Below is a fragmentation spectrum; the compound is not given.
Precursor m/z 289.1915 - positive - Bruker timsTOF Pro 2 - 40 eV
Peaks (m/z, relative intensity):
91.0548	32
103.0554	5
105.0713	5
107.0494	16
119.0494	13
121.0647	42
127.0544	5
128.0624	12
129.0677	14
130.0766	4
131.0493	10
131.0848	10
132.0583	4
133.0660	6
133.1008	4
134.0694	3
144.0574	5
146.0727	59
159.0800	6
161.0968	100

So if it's [M+H]+, the molecule itself is 289.1915 - 1.0073 = 288.1842 Da.
10 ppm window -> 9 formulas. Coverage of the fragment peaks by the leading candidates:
C17H24N2O2 +1.5 ppm, 95%
C12H25ClN6 +4.5 ppm, 72%
C10H21FN8O +6.9 ppm, 83%
Assigned: C17H24N2O2; ppm error +1.5; rings + double bonds 7.
Explaining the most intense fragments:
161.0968 C11H13O+, loss of C6H12N2O
146.0727 C10H10O+, loss of C7H15N2O
121.0647 C8H9O+, loss of C9H16N2O
107.0494 C7H7O+, loss of C10H18N2O
91.0548 C7H7+, loss of C10H18N2O2; benzyl/tropylium
Which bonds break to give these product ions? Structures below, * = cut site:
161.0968 *C(c1ccc(OC)cc1)C1CC1
146.0727 *Oc1ccc(C(*)C2CC2)cc1
121.0647 *C(*)c1ccc(OC)cc1
107.0494 *c1ccc(OC)cc1
Output: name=1-[cyclopropyl(4-methoxyphenyl)methyl]-3-(1-methylcyclobutyl)urea; formula=C17H24N2O2; smiles=COc1ccc(C(NC(=O)NC2(C)CCC2)C2CC2)cc1
